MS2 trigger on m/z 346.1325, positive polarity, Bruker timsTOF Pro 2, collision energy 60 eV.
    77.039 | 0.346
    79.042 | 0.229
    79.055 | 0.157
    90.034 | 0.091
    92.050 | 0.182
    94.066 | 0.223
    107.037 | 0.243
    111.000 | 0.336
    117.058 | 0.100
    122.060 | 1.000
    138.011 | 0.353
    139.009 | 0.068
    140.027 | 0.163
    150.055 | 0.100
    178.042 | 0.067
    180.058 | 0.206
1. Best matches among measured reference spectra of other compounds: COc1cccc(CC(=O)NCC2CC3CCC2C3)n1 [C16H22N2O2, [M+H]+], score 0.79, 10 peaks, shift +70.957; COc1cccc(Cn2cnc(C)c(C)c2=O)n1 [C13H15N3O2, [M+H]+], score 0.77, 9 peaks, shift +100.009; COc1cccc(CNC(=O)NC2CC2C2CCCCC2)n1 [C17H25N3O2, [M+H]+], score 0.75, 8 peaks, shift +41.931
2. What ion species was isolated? [M+H]+
3. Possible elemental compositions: C18H20ClN3O2 (+2.4 ppm), C11H23NO11 (-5.5 ppm), C19H15N5O2 (+7.7 ppm), C12H25Cl2N3O4 (+8.7 ppm), C11H19N7O4S (+9.6 ppm); 65 CHNOPSFCl formulas within 10 ppm
4. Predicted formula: C18H20ClN3O2
5. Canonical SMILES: COc1cccc(CC(=O)NC2CCN(c3ccc(Cl)cc3)C2)n1
